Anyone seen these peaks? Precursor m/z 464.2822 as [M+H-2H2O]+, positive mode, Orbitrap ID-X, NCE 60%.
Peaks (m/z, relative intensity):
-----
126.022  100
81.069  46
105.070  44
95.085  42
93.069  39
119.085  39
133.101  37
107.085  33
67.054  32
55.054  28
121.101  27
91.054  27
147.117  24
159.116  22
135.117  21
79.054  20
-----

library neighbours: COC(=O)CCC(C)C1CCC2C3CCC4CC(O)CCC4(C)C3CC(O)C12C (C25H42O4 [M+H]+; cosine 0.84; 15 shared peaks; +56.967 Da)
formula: C26H45NO6S
class: Lipids and lipid-like molecules > Steroids and steroid derivatives > Bile acids, alcohols and derivatives
groups: amide; alcohol; sulfonic acid; steroid-type tetracycle
smiles: CC(CCC(=O)NCCS(=O)(=O)O)C1CCC2C3C(O)CC4CC(O)CCC4(C)C3CCC12C
main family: Hominidae
